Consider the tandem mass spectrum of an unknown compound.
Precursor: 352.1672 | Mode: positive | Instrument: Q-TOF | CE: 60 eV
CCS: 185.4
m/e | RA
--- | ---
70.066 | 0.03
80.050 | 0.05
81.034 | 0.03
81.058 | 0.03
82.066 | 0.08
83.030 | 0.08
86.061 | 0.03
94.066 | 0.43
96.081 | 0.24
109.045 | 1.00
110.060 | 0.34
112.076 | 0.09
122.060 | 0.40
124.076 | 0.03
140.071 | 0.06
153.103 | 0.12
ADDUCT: [M+H]+
FORMULA: C17H22FN3O4
SMILES: CNC(=O)C1CCC(C(=O)O)N(CC(=O)NCc2ccc(F)cc2)C1
